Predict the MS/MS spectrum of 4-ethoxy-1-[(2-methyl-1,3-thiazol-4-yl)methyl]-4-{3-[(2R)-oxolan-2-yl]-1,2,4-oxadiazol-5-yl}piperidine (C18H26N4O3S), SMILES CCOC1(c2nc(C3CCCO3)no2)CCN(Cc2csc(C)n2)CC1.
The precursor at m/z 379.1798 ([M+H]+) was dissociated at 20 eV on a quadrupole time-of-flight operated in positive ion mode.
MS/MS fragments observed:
379.1808, 100 (C18H27N4O3S+) | 309.1388, 36 (C14H21N4O2S+) | 141.0485, 34 (C6H9N2S+) | 239.1218, 17 (C12H19N2OS+) | 333.1390, 10 (C16H21N4O2S+) | 193.0806, 4 (C10H13N2S+)
112.0223, 3 (C5H6NS+) | 263.0967, 3 (C12H15N4OS+)
